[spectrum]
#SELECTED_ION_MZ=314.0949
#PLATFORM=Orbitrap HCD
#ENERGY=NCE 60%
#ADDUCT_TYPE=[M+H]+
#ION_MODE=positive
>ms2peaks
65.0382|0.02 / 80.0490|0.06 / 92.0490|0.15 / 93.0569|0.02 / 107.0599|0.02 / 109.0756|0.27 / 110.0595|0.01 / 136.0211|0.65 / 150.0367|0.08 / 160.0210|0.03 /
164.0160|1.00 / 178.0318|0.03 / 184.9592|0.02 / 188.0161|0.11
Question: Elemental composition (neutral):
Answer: C16H15N3O2S
Question: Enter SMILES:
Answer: O=C(CC1Sc2ccccc2NC1=O)NCc1cccnc1
